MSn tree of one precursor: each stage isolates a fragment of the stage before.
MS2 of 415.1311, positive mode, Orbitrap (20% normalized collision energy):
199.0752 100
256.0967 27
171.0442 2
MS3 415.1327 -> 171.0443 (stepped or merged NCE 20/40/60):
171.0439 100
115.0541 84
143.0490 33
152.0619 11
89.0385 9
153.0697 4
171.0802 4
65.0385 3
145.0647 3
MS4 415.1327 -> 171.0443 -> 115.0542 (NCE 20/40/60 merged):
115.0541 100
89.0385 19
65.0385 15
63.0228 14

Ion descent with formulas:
C21H23N2O5S+ -(C10H16N2O3S)-> C11H7O2+ -(C2O2)-> C9H7+
Adduct: [M+H]+
Formula: C21H22N2O5S
Class: Carboxylic acids and derivatives / Amino acids, peptides, and analogues
Smiles: CCOc1ccc2ccccc2c1C(=O)NC1C(=O)N2C1SC(C)(C)C2C(=O)O
Name: nafcillin
